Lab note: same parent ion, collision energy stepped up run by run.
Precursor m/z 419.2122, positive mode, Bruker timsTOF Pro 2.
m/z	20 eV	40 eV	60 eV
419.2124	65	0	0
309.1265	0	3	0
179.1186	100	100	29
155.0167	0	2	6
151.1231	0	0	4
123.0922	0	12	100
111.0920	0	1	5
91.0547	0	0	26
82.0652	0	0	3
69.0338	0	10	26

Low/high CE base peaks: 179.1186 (C10H15N2O+) / 123.0922 (C7H11N2+).
Adduct: [M+H]+
Fragments: 179.1186 C10H15N2O+; 123.0922 C7H11N2+; 91.0547 C7H7+; 69.0338 C4H5O+
Formula: C21H30N4O3S
Smiles: Cc1ccc(S(=O)(=O)N2CCN(C(=O)C(C)Cn3nc(C)c(C)c3C)CC2)cc1
Name: 2-methyl-1-[4-(4-methylbenzenesulfonyl)piperazin-1-yl]-3-(3,4,5-trimethyl-1H-pyrazol-1-yl)propan-1-one
